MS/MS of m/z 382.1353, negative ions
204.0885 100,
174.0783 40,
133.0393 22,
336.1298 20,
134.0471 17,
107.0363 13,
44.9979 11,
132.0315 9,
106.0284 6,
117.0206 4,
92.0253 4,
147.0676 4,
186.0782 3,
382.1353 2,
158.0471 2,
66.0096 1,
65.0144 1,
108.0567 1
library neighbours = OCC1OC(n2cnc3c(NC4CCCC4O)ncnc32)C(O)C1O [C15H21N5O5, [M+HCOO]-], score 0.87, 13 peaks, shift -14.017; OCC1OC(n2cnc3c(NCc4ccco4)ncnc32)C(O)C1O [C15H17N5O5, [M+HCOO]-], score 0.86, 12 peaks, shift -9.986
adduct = [M+HCOO]-
candidate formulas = C10H23F3N3O4P (-2.2 ppm), C12H18F3N5O3 (+2.7 ppm), C14H19N5O5 (-4.5 ppm); 25 CHNOPSFCl formulas within 5 ppm
formula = C14H19N5O5
fragments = 336.1298 C14H18N5O5-; 204.0885 C9H10N5O-; 174.0783 C8H8N5-; 134.0471 C5H4N5-; 133.0393 C5H3N5-
smiles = OCC1OC(n2cnc3c(NC4CCOC4)ncnc32)C(O)C1O
name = Tecadenoson
instrument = Orbitrap ID-X, MSn scans merged into one pseudo-MS2
collision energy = stepped or merged NCE 15/20/40/60
